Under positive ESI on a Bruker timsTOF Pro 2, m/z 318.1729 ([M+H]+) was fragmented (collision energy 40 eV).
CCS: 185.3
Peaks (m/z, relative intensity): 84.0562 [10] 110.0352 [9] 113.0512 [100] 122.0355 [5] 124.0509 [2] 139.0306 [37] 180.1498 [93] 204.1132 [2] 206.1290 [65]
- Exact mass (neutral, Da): 317.1652
- Write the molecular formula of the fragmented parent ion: C16H21FN5O+
- Annotate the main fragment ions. 206.1290 C11H16N3O+, 180.1498 C10H18N3+, 113.0512 C5H6FN2+
- Any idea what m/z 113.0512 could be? C5H6FN2+
- To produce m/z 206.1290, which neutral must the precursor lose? C5H5FN2
- Neutral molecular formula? C16H20FN5O
- Number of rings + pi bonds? 9
- Which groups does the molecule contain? urea, pyridine, pyrazole, aryl fluoride
- Structure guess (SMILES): O=C(Nc1cc(CC2CCCCC2)n[nH]1)Nc1ccncc1F
